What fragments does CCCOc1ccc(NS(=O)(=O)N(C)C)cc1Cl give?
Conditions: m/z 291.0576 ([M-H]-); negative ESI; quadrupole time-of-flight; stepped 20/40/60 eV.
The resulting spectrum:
MZ: 63.963,64.970,108.013,139.991,203.953,248.003,291.059
Height: 4,5,16,7,9,100,24
Ion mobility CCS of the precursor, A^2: 167.4
